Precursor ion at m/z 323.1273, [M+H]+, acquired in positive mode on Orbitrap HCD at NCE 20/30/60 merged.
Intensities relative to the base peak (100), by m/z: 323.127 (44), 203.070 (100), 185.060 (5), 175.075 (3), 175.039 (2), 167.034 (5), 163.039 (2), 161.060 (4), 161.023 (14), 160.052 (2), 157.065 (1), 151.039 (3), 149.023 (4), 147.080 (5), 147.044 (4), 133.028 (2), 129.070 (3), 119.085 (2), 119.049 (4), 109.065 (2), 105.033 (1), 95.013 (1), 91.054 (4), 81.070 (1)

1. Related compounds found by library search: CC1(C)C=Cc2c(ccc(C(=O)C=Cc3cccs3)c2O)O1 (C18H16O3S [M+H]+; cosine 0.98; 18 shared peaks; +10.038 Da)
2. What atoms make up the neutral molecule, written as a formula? C20H18O4
3. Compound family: Phenylpropanoids and polyketides > Linear 1,3-diarylpropanoids
4. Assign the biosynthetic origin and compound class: Shikimates and Phenylpropanoids; Flavonoids
5. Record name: Isobavachromene
6. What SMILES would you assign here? CC1(C)C=Cc2c(ccc(C(=O)C=Cc3ccc(O)cc3)c2O)O1
7. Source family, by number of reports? Moraceae
